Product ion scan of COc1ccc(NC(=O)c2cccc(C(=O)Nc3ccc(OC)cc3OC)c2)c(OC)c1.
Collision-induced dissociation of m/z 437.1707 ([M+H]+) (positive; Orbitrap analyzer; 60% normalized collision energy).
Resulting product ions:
104.0255:5 185.0472:3 200.0706:50 215.0580:9 225.0546:3 225.0788:3 230.0815:100 241.0735:8 256.0972:2
